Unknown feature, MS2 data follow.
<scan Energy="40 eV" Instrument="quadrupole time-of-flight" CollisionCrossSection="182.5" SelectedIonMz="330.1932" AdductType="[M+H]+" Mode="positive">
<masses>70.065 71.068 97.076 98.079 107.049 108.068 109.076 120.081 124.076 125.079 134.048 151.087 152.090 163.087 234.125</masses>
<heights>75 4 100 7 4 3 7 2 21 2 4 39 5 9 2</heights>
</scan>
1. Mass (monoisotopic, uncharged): 329.1852
2. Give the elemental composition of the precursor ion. C17H24N5O2+
3. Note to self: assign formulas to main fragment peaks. 163.087 C9H11N2O+; 151.087 C8H11N2O+; 124.076 C7H10NO+; 109.076 C6H9N2+; 107.049 C7H7O+; 97.076 C5H9N2+; 70.065 C4H8N+
4. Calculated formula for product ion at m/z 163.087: C9H11N2O+
5. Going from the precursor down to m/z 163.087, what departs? C8H13N3O
6. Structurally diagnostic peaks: 70.065 = pyrrolinium (proline/pyrrolidine immonium)
7. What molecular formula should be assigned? C17H23N5O2
8. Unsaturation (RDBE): 9
9. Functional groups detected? amide; pyrrolidine; pyrazole
10. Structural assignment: Cc1cc(C)n(CCC(=O)N2CCCC2c2noc(C3CC3)n2)n1
